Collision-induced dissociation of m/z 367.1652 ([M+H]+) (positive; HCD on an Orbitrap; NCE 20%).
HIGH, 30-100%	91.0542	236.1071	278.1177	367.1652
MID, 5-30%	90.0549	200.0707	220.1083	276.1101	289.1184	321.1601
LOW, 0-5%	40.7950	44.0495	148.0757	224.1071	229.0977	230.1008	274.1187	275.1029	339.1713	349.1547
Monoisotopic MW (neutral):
366.1580
Report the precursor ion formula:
C21H23N2O4+
What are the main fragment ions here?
278.1177 C18H16NO2+, 236.1071 C16H14NO+, 91.0542 C7H7+
m/z 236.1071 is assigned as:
C16H14NO+
What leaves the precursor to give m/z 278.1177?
C3H7NO2
Diagnostic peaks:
91.0542 = benzyl/tropylium
Based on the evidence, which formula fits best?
C21H22N2O4
Ring/double-bond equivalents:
12
Can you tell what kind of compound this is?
Organic acids and derivatives > Carboxylic acids and derivatives > Amino acids, peptides, and analogues
What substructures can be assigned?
carboxylic acid, amide, benzene ring, indole
Structural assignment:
CC(NC(=O)CCn1ccc2ccc(OCc3ccccc3)cc21)C(=O)O
